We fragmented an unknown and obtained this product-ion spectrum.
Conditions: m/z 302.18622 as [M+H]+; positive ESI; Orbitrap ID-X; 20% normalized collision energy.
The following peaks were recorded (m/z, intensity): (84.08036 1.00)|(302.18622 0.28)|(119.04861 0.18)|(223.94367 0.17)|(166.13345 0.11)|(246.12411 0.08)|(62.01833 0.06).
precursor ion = C17H24N3O2+
formula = C17H23N3O2
rdbe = 8
smiles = Cc1ccc(C(=O)N2CCN(C(=O)CN3CCCC3)C2)cc1
